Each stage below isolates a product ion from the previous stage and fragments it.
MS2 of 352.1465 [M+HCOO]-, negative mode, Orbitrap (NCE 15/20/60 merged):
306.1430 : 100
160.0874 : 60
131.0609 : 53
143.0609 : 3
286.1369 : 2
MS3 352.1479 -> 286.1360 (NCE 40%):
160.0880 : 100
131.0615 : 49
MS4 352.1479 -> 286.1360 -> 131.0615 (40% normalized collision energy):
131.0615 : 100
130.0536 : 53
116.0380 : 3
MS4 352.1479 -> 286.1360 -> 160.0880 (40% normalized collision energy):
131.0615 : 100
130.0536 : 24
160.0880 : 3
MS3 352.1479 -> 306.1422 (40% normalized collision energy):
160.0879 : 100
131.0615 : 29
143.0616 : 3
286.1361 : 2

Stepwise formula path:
C17H20F2N3O3- -(CH3FO2)-> C16H17FN3O- -(C8H10FNO)-> C8H7N2-
C17H20F2N3O3- -(CH3FO2)-> C16H17FN3O- -(C7H7FO)-> C9H10N3-
C17H20F2N3O3- -(CH2O2)-> C16H18F2N3O-
Question: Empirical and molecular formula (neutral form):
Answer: C16H19F2N3O
Question: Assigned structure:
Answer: O=C(NCCc1nc2ccccc2[nH]1)C1CCCC(F)(F)C1
